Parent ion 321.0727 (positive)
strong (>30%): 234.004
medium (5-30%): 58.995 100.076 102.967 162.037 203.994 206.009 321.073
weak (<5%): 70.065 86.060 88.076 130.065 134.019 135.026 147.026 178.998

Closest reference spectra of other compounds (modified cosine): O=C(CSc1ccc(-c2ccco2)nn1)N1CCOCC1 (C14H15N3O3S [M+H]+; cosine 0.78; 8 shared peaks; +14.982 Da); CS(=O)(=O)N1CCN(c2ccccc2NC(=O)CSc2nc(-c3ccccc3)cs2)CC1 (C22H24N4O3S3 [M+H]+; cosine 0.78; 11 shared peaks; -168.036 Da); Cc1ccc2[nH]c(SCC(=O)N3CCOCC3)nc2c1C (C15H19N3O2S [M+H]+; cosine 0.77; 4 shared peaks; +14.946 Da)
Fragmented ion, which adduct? [M+H]+
Give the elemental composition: C15H16N2O2S2
Formula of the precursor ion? C15H17N2O2S2+
Anything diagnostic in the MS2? 100.076 = methylene-morpholinium
What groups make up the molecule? amide, thioether, benzene ring, morpholine, thiazole
Elucidated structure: O=C(CSc1nc(-c2ccccc2)cs1)N1CCOCC1
Instrument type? Orbitrap ID-X
Collision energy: NCE 20/30/60 merged
